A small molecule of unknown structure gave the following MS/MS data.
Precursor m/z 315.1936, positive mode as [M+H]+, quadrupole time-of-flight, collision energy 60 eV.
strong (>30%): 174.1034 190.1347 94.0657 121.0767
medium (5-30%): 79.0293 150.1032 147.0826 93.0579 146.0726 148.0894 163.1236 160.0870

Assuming [M+H]+, subtracting the adduct gives 315.1936 - 1.0073 = 314.1863 Da for the neutral.
Mass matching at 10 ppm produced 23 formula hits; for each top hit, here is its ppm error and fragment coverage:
C13H23FN6O2 -1.0 ppm, 75%
C16H22N6O +2.6 ppm, 100%
C14H27N4O2P -2.7 ppm, 73%
Chosen: C16H22N6O. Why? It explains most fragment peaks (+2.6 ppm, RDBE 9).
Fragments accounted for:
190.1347 C11H16N3+, loss of C5H7N3O
174.1034 C10H12N3+, loss of C6H11N3O
150.1032 C8H12N3+, loss of C8H11N3O
121.0767 C7H9N2+, loss of C9H14N4O
79.0293 C4H3N2+, loss of C12H20N4O
Assign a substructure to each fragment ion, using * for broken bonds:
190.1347 *C1CCN(c2ccnc(C(C)C)n2)C1
121.0767 *c1ccnc(C(C)C)n1
79.0293 *c1ccnc(*)n1
The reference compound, CC(=O)Nc1ccn(C2CCN(c3ccnc(C(C)C)n3)C2)n1, has the formula C16H22N6O.
